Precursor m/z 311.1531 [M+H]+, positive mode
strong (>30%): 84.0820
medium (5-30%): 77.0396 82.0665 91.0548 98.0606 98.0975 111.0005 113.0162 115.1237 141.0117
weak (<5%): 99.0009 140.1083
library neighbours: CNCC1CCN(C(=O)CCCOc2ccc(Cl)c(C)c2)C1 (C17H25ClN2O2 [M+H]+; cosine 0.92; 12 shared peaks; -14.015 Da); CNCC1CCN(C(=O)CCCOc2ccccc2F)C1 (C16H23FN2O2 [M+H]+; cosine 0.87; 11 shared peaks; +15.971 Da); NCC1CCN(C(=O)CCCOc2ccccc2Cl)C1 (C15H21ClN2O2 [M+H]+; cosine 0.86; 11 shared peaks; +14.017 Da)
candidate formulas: C9H23ClN8S (+1.1 ppm), C16H23ClN2O2 (+3.3 ppm), C12H27N2O3PS (-7.0 ppm), C13H23FO7 (+9.8 ppm); 32 CHNOPSFCl formulas within 10 ppm
formula: C16H23ClN2O2
fragments: 141.0117 C7H6ClO+; 111.0005 C6H4Cl+; 84.0820 C5H10N+
diagnostic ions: 77.0396 = phenyl
rdbe: 6
groups: amide; secondary amine; benzene ring; pyrrolidine; aryl chloride
smiles: CNCC1CCN(C(=O)CCCOc2ccccc2Cl)C1
instrument: Bruker timsTOF Pro 2
collision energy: 60 eV
ccs: 163.6
